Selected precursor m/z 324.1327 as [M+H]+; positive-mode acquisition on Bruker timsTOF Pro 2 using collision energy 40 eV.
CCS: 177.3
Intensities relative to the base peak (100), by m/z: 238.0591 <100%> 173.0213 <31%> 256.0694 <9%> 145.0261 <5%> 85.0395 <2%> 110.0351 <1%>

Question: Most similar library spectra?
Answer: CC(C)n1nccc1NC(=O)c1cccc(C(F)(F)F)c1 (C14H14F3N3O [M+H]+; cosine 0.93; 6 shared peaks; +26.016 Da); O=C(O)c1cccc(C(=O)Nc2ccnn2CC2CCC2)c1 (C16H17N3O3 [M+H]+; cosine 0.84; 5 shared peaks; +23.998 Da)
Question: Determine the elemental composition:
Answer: C16H16F3N3O
Question: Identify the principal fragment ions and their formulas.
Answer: 256.0694 C11H9F3N3O+; 238.0591 C11H7F3N3+; 173.0213 C8H4F3O+; 145.0261 C7H4F3+
Question: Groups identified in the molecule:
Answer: amide, benzene ring, pyrazole, trifluoromethyl
Question: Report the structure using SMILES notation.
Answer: O=C(Nc1ccnn1C1CCCC1)c1ccc(C(F)(F)F)cc1
Question: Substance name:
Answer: N-(1-cyclopentyl-1H-pyrazol-5-yl)-4-(trifluoromethyl)benzamide
